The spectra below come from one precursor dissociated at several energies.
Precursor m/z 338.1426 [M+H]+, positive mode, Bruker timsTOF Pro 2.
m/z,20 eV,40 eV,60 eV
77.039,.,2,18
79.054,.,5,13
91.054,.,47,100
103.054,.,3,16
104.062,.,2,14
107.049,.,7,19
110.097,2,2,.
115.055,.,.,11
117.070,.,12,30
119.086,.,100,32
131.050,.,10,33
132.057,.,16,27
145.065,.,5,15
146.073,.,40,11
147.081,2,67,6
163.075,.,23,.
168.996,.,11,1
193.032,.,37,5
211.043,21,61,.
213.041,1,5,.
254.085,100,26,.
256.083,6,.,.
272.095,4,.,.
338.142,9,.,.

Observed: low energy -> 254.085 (C12H16NO3S+) base peak; high energy -> 91.054 (C7H7+) base peak.
Q: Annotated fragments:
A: 254.085 C12H16NO3S+, 211.043 C10H11O3S+, 193.032 C10H9O2S+, 168.996 C7H5O3S+, 147.081 C10H11O+, 146.073 C10H10O+, 145.065 C10H9O+, 132.057 C9H8O+
Q: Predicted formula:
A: C17H23NO4S
Q: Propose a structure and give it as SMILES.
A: CC1(C)Cc2cccc(S(=O)(=O)N3CCOCC34CCC4)c2O1
Q: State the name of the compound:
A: 5-[(2,2-dimethyl-2,3-dihydro-1-benzofuran-7-yl)sulfonyl]-8-oxa-5-azaspiro[3.5]nonane
